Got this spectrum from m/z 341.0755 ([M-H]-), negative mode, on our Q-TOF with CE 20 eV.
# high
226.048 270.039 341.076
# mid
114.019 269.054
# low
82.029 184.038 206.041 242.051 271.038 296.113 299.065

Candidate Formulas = C15H13F3N2O4 (+0.1 ppm), C12H14F4N2O5 (-3.2 ppm), C11H15N6O5P (-4.0 ppm), C14H16F5O2P (+5.8 ppm), C12H17F3N2O4S (-9.8 ppm); 105 CHNOPSFCl formulas within 10 ppm
Formula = C15H13F3N2O4
Smiles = Cc1onc(-c2ccc(C(F)(F)F)cc2)c1C(=O)OC(C)C(N)=O
